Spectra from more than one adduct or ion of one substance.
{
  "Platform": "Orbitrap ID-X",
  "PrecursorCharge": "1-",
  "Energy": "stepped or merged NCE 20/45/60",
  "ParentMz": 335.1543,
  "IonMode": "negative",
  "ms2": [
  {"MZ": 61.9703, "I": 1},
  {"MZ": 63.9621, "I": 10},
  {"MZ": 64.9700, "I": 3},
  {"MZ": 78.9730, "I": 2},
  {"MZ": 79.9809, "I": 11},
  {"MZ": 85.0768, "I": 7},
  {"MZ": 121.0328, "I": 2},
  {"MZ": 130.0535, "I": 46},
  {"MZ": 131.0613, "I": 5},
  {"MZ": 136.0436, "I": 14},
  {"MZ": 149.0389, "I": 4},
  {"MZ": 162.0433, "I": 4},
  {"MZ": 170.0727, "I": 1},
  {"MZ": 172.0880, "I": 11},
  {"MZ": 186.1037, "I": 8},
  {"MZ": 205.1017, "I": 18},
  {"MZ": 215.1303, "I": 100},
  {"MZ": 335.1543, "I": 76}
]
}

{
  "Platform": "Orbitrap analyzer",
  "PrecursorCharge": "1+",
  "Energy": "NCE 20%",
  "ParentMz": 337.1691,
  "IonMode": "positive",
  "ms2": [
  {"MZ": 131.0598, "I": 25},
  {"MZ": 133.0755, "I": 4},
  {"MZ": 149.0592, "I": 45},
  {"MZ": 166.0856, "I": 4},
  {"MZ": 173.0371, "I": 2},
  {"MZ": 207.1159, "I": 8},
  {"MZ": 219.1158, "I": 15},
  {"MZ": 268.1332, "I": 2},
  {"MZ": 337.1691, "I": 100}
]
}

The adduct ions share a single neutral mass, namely 336.1616 from 335.1543 as [M-H]-, 336.1618 from 337.1691 as [M+H]+.
{"formula": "C16H24N4O2S", "fragments": "from the [M+H]+ precursor, 219.1158 C9H19N2O2S+; 207.1159 C8H19N2O2S+; 133.0755 C8H9N2+; 131.0598 C8H7N2+", "smiles": "CCCCS(=O)(=O)N1CCN(Cc2nc3ccccc3[nH]2)CC1"}
